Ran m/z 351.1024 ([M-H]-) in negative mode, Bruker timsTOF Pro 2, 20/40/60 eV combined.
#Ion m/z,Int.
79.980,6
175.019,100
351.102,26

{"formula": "C16H20N2O5S", "smiles": "Cc1ccc(CC(CNS(=O)(=O)c2c(C)noc2C)C(=O)O)cc1", "name": "3-(3,5-dimethyl-1,2-oxazole-4-sulfonamido)-2-[(4-methylphenyl)methyl]propanoic acid"}
